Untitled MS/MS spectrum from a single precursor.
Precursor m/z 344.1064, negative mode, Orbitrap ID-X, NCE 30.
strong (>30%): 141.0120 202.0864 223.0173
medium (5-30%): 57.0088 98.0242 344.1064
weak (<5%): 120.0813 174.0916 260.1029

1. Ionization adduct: [M-H]-
2. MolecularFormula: C17H19N3O3S
3. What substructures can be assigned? amide; benzene ring; thiophene
4. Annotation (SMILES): Cc1ccc(NC(=O)CCC(=O)NNC(=O)c2cccs2)cc1C
